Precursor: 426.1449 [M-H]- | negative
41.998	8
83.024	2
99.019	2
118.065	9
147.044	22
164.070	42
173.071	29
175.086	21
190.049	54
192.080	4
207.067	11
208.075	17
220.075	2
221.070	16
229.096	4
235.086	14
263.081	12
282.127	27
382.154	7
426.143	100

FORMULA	C25H21N3O4
PRECURSOR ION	C25H20N3O4-
DIAGNOSTIC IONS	41.998 = cyanate
SMILES	O=C(Cn1nc(-c2ccc3ccccc3c2)ccc1=O)NC(Cc1ccccc1)C(=O)O
INSTRUMENT	Orbitrap ID-X
COLLISION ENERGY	NCE 20%
